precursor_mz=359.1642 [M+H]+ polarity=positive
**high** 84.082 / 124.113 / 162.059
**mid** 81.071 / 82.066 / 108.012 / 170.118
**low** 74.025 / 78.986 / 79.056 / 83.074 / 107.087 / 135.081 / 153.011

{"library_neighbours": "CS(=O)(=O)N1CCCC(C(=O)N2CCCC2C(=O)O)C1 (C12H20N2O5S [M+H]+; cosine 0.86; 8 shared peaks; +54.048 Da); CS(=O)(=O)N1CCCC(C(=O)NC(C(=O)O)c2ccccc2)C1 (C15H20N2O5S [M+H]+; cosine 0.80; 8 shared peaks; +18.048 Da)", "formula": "C16H26N2O5S", "precursor_ion": "C16H27N2O5S+", "smiles": "CS(=O)(=O)N1CCCC(C(=O)N2C(C(=O)O)CC3CCCCC32)C1", "name": "1-(1-methanesulfonylpiperidine-3-carbonyl)-octahydro-1H-indole-2-carboxylic acid", "instrument": "Bruker timsTOF Pro 2", "collision_energy": "60 eV", "ccs": "181.6"}
